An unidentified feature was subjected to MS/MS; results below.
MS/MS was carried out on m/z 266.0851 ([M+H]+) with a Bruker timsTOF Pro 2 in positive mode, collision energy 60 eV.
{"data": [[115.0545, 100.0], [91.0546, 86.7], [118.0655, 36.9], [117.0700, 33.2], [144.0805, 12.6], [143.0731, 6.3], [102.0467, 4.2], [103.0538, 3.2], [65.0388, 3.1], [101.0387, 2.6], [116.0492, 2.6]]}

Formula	C13H15NO3S
Smiles	CCS(=O)(=O)Cc1coc(-c2ccc(C)cc2)n1
